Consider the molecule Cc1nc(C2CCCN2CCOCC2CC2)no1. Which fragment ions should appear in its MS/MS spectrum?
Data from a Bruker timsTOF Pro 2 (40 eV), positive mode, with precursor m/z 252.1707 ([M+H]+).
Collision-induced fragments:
70.065 | 20; 82.065 | 4; 94.065 | 3; 96.081 | 42; 98.097 | 100; 112.076 | 10; 114.091 | 50; 124.113 | 8; 168.139 | 94
Collision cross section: 157.7
